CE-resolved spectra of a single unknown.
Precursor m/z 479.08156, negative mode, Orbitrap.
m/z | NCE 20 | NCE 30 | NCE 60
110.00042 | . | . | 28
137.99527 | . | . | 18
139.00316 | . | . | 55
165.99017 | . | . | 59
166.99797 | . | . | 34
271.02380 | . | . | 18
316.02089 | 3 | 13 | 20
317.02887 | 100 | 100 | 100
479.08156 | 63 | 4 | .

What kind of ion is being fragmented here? [M-H]-. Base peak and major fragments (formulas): 317.02887 C15H9O8-; 316.02089 C15H8O8-; 271.02380 C14H7O6-; 110.00042 C5H2O3-. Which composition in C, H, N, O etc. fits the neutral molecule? C21H20O13. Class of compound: Flavonoids / Flavonoid glycosides. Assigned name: Quercetagitrin. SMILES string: O=c1c(O)c(-c2ccc(O)c(O)c2)oc2cc(OC3OC(CO)C(O)C(O)C3O)c(O)c(O)c12. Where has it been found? Tagetes erecta, Achillea biebersteinii, Tagetes patula, among others.
